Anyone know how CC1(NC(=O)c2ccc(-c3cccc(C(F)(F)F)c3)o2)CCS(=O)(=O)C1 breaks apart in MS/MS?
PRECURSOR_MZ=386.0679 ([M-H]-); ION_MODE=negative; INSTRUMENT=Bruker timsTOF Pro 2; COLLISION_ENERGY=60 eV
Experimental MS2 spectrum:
- high: 63.9627, 78.9863, 169.0272
- mid: 211.0369
- low: 145.0269, 185.0202
